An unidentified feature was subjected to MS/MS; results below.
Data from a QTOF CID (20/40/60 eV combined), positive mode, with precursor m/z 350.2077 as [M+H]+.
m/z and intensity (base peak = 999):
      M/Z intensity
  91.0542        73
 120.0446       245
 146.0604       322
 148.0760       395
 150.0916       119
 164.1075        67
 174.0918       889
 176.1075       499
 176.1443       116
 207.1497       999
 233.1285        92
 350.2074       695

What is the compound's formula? C18H27N3O4
Which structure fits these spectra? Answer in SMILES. C1(CN(C)C(=O)NCC2COCCO2)CN(CC)c2ccccc2O1
